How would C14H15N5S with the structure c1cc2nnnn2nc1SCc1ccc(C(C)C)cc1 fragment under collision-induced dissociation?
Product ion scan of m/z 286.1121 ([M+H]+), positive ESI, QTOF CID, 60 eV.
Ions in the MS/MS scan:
77.0396 0.255 C6H5+
79.0550 0.186 C6H7+
91.0548 0.620 C7H7+
93.0706 0.047 C7H9+
103.0552 0.226 C8H7+
105.0705 0.942 C8H9+
115.0553 0.291 C9H7+
117.0709 1.000 C9H9+
118.0784 0.430 C9H10+
128.0631 0.029
131.0867 0.069 C10H11+
133.1022 0.113 C10H13+
135.0272 0.070
CCS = 174.4
